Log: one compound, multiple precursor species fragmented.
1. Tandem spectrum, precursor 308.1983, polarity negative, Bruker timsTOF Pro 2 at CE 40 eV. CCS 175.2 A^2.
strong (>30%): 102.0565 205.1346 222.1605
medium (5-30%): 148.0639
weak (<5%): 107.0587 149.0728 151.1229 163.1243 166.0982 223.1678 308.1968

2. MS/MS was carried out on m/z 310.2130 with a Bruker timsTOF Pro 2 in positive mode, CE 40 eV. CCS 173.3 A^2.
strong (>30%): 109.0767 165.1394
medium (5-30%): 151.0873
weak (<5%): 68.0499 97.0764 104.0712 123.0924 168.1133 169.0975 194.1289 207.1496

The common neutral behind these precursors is 309.2056 from 308.1983 as [M-H]-, 309.2057 from 310.2130 as [M+H]+.
Which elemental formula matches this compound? C16H27N3O3
Main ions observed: from the [M-H]- precursor, 222.1605 C12H20N3O-; 205.1346 C12H17N2O-; 166.0982 C8H12N3O-; 148.0639 C8H8N2O-; 102.0565 C4H8NO2-
Assigned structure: Cc1nn(CC(C)C)c(C)c1CCC(=O)NC(C)CC(=O)O
Annotated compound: 3-{3-[3,5-dimethyl-1-(2-methylpropyl)-1H-pyrazol-4-yl]propanamido}butanoic acid
